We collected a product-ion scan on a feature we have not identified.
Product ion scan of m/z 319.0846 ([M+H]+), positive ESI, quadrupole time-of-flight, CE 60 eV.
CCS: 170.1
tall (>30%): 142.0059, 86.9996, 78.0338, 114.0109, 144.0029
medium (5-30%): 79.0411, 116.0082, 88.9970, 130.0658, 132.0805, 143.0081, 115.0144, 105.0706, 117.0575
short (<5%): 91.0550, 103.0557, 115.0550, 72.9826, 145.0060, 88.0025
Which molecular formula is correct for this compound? C16H15ClN2O3
Annotated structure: Cn1cc(Cl)cc1C(=O)N1Cc2ccccc2CC1C(=O)O
